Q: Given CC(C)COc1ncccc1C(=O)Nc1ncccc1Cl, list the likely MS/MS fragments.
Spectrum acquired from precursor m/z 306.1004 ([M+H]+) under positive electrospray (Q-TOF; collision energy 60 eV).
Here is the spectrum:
129.022/0.22 [C5H6ClN2+]
122.024/0.79 [C6H4NO2+]
112.040/0.03
111.995/0.08 [C5H3ClN+]
94.029/1.00 [C5H4NO+]
93.046/0.03 [C5H5N2+]
67.019/0.04
66.035/0.08 [C4H4N+]
CCS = 166.6
